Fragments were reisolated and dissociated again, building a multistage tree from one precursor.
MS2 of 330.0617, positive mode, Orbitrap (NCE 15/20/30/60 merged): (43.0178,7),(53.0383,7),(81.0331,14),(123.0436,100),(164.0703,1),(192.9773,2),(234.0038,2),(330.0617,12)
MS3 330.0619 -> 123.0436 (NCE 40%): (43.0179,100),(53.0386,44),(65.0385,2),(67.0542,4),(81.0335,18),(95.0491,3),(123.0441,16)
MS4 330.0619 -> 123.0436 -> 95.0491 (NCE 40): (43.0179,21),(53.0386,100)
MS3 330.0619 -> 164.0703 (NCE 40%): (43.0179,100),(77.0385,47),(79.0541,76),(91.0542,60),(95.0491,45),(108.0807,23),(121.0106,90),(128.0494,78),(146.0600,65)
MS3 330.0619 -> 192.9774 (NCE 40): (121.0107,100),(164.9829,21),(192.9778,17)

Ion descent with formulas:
C17H16NO2S2+ -(C10H9NS2)-> C7H7O2+ -(CO)-> C6H7O+
C17H16NO2S2+ -(C8H6S2)-> C9H10NO2+
C17H16NO2S2+ -(C8H11NO)-> C9H5OS2+
ADDUCT: [M+H-H2O]+
FORMULA: C17H17NO3S2
SMILES: Cc1cc(C(=O)NCC(O)c2ccc(-c3cccs3)s2)c(C)o1
